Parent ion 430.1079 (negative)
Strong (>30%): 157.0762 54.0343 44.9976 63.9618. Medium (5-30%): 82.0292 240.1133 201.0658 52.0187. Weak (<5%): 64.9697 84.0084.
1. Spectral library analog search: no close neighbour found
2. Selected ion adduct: [M+HCOO]-
3. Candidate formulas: C19H19N3O4S (+0.2 ppm), C20H12FN7O (+2.5 ppm), C19H22ClF2NOS (+4.7 ppm); 71 CHNOPSFCl formulas within 5 ppm
4. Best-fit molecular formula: C19H19N3O4S
5. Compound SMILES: n1c(-c2ccccc2)cc(C(=O)N2CC(S(=O)(=O)Cc3ccco3)C2)n1C
6. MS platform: Orbitrap ID-X
7. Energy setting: NCE 60
